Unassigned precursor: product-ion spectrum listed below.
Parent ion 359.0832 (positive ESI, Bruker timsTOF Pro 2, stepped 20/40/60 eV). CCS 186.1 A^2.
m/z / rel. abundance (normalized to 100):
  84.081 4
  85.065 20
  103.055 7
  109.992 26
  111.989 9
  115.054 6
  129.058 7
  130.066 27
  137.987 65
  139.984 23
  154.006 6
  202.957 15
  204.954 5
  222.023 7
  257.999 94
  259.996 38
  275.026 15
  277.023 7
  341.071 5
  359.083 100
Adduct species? [M+H]+. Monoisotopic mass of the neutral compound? 358.0754. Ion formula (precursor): C15H20ClN2O4S+. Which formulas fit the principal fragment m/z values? 275.026 C10H12ClN2O3S+, 257.999 C10H9ClNO3S+, 85.065 C5H9O+. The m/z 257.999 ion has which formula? C10H9ClNO3S+. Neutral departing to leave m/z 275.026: C5H8O. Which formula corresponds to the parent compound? C15H19ClN2O4S. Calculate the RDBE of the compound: 7. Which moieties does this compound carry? amide, sulfonamide, benzene ring, aryl chloride. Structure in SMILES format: O=C(NCC1CCCO1)c1ccc(Cl)c(S(=O)(=O)NC2CC2)c1.
